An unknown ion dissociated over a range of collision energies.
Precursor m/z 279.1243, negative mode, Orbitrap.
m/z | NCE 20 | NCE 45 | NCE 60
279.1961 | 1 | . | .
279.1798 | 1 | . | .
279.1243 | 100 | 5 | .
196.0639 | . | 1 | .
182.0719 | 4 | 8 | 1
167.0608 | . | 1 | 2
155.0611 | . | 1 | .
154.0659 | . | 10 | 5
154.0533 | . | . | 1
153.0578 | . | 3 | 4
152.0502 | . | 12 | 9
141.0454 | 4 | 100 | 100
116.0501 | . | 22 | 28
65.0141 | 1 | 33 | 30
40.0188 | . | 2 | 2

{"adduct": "[M-H]-", "fragments": "116.0501 C8H6N-; 65.0141 C3HN2-", "formula": "C16H16N4O", "smiles": "O=C(NCC1CC1)c1cc(-c2c[nH]c3ccccc23)n[nH]1"}
